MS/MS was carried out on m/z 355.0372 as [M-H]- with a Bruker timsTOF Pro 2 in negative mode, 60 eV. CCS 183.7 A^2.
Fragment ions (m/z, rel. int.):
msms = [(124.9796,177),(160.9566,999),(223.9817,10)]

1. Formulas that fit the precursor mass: C14H14Cl2N4O3 (+0.5 ppm), C12H12F4N2O4S (-2.6 ppm), C10H15ClF2N6S2 (-3.2 ppm), C20H8N2O5 (+3.2 ppm), C12H15F2O8P (-7.8 ppm); 159 CHNOPSFCl formulas within 10 ppm
2. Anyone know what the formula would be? C14H14Cl2N4O3
3. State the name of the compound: N-[1-(carbamoylmethyl)-1H-pyrazol-3-yl]-2-(2,3-dichlorophenoxy)propanamide
4. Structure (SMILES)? c1(OC(C)C(=O)Nc2ccn(CC(N)=O)n2)cccc(Cl)c1Cl
